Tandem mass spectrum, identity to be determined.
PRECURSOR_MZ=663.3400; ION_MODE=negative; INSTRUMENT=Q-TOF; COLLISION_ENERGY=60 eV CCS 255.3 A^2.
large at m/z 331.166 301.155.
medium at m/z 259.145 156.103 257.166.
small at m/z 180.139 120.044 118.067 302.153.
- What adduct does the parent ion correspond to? [2M-H]-
- Provide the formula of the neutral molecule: C18H24N2O4
- Output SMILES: O=C(O)CCC1CCN(C(=O)C2CCOC2c2ccncc2)CC1
